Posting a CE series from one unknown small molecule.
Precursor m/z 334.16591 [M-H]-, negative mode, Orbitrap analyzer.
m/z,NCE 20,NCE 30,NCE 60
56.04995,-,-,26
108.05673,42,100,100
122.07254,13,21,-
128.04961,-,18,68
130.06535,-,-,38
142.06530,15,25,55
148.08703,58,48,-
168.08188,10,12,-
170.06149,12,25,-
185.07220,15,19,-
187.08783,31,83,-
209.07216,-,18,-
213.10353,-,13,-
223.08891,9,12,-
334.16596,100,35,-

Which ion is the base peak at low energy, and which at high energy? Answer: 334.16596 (C19H20N5O-) and 108.05673 (C5H6N3-), respectively.
Assigned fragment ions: 223.08891 C14H11N2O-; 213.10353 C13H13N2O-; 209.07216 C13H9N2O-; 187.08783 C11H11N2O-; 185.07220 C11H9N2O-; 170.06149 C11H8NO-; 148.08703 C8H10N3-; 142.06530 C10H8N-. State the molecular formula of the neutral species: C19H21N5O. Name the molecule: 2-(1H-indol-3-yl)-N-methyl-N-[1-(6-methylpyridazin-3-yl)azetidin-3-yl]acetamide. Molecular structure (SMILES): Cc1ccc(N2CC(N(C)C(=O)Cc3c[nH]c4ccccc34)C2)nn1.
